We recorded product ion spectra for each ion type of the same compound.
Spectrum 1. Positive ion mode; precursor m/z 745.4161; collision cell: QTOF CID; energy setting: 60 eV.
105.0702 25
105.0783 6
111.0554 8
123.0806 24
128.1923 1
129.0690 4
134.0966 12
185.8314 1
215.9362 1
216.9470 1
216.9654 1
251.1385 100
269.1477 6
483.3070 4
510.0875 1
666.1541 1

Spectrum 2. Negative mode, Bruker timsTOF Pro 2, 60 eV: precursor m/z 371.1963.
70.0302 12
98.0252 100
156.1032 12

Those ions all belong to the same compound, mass 372.2044 from 745.4161 as [2M+H]+; 372.2036 from 371.1963 as [M-H]-.
- Which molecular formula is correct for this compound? C21H28N2O4
- Major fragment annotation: from the [2M+H]+ precursor, 251.1385 C13H19N2O3+, 134.0966 C9H12N+, 123.0806 C8H11O+, 111.0554 C5H7N2O+, 105.0702 C8H9+
- Structural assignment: c1ccccc1C(C)N1CC(C(=O)NC2CCCCCC2C(=O)O)CC1=O
